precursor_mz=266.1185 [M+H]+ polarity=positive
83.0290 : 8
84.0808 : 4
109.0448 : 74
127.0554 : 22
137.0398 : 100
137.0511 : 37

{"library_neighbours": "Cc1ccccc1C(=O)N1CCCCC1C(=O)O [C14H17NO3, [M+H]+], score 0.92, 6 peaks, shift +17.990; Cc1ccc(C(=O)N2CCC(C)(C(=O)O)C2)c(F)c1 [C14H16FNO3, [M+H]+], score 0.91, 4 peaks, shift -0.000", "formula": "C14H16FNO3", "groups": "carboxylic acid; amide; benzene ring; pyrrolidine; aryl fluoride", "smiles": "Cc1ccc(C(=O)N2CCC(C)(C(=O)O)C2)cc1F", "instrument": "Orbitrap ID-X", "collision_energy": "NCE 60"}
